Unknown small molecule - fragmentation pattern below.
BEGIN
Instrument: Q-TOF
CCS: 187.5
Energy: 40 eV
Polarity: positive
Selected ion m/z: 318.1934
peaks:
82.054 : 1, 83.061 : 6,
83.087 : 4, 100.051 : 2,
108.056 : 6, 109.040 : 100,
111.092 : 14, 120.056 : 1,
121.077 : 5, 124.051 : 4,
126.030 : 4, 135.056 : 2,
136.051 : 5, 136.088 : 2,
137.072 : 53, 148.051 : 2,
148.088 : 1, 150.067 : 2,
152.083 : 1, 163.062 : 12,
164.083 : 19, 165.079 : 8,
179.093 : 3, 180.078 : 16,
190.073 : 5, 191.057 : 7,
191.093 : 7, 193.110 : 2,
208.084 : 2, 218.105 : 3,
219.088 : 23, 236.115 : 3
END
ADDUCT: [M+H]+
NEUTRAL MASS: 317.1852
PRECURSOR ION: C16H24N5O2+
FORMULA: C16H23N5O2
SMILES: Cc1cc(-c2nc(CC(=O)NC3CCCCC3)no2)n(CC)n1
